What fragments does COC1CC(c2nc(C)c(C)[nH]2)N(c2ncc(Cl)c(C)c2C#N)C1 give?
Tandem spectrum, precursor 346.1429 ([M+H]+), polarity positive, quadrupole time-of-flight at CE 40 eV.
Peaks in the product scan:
147.0923[100%] = C9H11N2+
192.0329[15%] = C9H7ClN3+
209.0356[11%]
224.0589[10%] = C10H11ClN3O+
123.0923[10%] = C7H11N2+
218.0484[9%] = C11H9ClN3+
179.0372[8%] = C9H8ClN2+
181.0389[8%]
135.0924[6%] = C8H11N2+
97.0766[6%] = C5H9N2+
180.0340[5%] = C8H7ClN3+
Collision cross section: 185.6
